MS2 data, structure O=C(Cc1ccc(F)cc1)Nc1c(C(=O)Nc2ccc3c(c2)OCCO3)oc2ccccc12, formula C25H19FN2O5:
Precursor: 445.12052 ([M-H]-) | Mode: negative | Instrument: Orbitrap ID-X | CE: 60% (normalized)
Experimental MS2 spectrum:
[132.04469,999] [C8H6NO-];
[238.04968,180] [C14H8NO3-];
[135.02435,160];
[281.05563,116] [C15H9N2O4-];
[210.05501,64];
[239.04500,62];
[309.08707,48] [C17H13N2O4-];
[122.02409,45] [C6H4NO2-];
[253.06038,36] [C14H9N2O3-];
[176.03409,33] [C9H6NO3-];
[134.04031,26] [C8H5FN-]
